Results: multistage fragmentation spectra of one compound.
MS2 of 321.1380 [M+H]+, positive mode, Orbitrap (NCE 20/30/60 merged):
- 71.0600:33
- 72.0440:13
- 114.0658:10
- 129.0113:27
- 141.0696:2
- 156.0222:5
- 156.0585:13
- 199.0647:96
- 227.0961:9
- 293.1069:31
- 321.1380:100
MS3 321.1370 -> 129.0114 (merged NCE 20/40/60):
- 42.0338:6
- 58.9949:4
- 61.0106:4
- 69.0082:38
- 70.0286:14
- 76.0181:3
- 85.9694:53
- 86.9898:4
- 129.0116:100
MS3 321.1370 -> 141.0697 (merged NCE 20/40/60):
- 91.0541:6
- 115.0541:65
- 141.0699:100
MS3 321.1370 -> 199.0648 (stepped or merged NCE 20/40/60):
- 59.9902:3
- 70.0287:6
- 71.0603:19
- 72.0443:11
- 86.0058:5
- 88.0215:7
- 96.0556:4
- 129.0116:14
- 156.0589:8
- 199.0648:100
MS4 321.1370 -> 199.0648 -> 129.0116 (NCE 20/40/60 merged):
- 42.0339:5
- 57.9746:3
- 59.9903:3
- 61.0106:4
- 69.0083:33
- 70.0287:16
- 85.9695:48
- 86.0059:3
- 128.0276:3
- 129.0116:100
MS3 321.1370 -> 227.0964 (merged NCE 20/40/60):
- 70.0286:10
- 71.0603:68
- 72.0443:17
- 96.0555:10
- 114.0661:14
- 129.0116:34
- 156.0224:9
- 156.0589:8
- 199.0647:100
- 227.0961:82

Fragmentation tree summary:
C15H21N4O2S+ -(C8H10O)-> C7H11N4OS+
C15H21N4O2S+ -(C6H6O)-> C9H15N4OS+
FORMULA: C15H20N4O2S
SMILES: CCOc1nc(SCCOc2ccccc2)nc(N(C)C)n1
